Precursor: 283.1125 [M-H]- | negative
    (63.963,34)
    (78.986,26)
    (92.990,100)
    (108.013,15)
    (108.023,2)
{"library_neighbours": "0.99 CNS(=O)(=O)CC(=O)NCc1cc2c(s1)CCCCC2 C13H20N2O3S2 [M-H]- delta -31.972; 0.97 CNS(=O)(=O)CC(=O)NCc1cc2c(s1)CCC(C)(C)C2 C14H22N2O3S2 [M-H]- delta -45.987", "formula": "C13H20N2O3S", "fragments": "108.013 C2H6NO2S-; 92.990 CH3NO2S-; 78.986 CH3O2S-; 63.963 O2S-", "groups": "amide; sulfonamide; benzene ring", "smiles": "CNS(=O)(=O)CC(=O)NC(CCC)c1ccccc1", "instrument": "Bruker timsTOF Pro 2", "collision_energy": "60 eV", "ccs": "166.6"}
